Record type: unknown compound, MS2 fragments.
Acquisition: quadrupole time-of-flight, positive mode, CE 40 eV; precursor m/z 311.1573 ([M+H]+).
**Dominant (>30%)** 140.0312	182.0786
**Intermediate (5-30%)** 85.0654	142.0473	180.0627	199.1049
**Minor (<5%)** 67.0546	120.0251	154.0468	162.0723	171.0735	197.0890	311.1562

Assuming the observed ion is [M+H]+, M is 311.1573 - 1.0073 = 310.1500 Da.
Candidate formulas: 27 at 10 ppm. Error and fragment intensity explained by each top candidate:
C11H26N4O2S2 +1.0 ppm, 80%
C16H20F2N2O2 +2.4 ppm, 89%
C9H17F3N8O +7.4 ppm, 72%
The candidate C16H20F2N2O2 wins on explained fragment intensity; error +2.4 ppm, RDBE 7.
Diagnostic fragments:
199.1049 C10H13F2N2+, loss of C6H8O2
182.0786 C10H10F2N+, loss of C6H11NO2
180.0627 C10H8F2N+, loss of C6H13NO2
142.0473 C7H6F2N+, loss of C9H15NO2
140.0312 C7H4F2N+, loss of C9H17NO2
85.0654 C5H9O+, loss of C11H12F2N2O
All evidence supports C16H20F2N2O2 with the connectivity O=C(NC1CCN(c2c(F)cccc2F)C1)C1CCOCC1.
